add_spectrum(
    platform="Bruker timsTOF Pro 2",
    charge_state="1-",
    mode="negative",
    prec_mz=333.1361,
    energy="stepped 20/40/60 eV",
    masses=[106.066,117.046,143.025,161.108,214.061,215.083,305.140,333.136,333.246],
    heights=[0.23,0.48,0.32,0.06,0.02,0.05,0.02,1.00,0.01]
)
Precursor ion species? [M-H]-. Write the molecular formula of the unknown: C19H18N4O2. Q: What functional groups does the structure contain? amide, aniline nitrogen, nitrile, benzene ring. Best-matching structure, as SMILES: c1ccc2c(c1)CN(C(=O)C(=O)Nc1cccc(C#N)c1)CCN2C.
